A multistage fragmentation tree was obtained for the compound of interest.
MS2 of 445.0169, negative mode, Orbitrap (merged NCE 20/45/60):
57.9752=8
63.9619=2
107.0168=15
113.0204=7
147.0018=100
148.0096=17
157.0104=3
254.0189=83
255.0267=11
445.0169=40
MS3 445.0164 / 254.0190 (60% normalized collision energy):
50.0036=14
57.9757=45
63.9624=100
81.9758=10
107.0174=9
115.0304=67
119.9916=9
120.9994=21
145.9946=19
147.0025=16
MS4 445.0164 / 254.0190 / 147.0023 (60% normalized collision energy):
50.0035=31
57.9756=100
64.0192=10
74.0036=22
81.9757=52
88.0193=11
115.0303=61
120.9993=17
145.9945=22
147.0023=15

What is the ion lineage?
C17H15F2N2O4S3-, minus C7H5F2O2S gives C10H10N2O2S2-, minus C3H7O2S gives C7H3N2S-
{"adduct": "[M-H]-", "formula": "C17H16F2N2O4S3", "smiles": "CCCS(=O)(=O)c1nc2ccc(NS(=O)(=O)Cc3cc(F)cc(F)c3)cc2s1", "name": "1-(3,5-DIFLUOROPHENYL)-N-[2-(PROPANE-1-SULFONYL)-1,3-BENZOTHIAZOL-6-YL]METHANESULFONAMIDE"}
